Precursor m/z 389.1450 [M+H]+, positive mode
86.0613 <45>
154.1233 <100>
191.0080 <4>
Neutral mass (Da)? 388.1365. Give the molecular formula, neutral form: C18H23ClF2N2O3. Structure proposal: O=C(NCc1cc(Cl)ccc1OC(F)F)C1COCCN1C1CCCC1. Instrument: Bruker timsTOF Pro 2. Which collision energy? 40 eV. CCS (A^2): 186.4.
